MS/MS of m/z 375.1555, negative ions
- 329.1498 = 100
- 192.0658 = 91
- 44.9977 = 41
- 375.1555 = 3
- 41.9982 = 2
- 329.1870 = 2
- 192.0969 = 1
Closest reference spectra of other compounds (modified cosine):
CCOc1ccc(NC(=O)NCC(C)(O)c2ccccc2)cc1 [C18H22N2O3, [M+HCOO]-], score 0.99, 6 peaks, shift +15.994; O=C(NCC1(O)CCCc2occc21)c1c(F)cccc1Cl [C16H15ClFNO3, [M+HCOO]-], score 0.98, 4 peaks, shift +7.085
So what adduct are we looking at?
[M+HCOO]-
Elemental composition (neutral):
C18H22N2O4
Assign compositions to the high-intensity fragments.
329.1498 C18H21N2O4-; 192.0658 C10H10NO3-
Structure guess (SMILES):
CCOc1ccc(NC(=O)NCC2(O)CCCc3occc32)cc1
MS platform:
Orbitrap ID-X
CE:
NCE 15%
